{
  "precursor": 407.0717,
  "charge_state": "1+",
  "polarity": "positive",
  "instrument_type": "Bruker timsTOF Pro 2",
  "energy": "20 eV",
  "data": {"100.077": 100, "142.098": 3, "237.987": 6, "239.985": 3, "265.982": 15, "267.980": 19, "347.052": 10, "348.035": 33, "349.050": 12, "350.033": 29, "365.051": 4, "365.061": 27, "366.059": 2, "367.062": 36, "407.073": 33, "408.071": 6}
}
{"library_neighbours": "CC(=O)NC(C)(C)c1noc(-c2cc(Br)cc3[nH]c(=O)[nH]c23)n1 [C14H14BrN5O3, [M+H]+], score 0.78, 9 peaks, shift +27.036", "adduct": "[M+H]+", "formula": "C17H19BrN4O3", "fragments": "365.061 C15H18BrN4O2+, 348.035 C15H15BrN3O2+, 100.077 C5H10NO+", "groups": "amide; lactam; benzene ring; aryl bromide", "name": "N-(2-{5-[1-(2-bromophenyl)-2-oxopyrrolidin-3-yl]-1,2,4-oxadiazol-3-yl}propan-2-yl)acetamide", "smiles": "CC(=O)NC(C)(C)c1noc(C2CCN(c3ccccc3Br)C2=O)n1"}
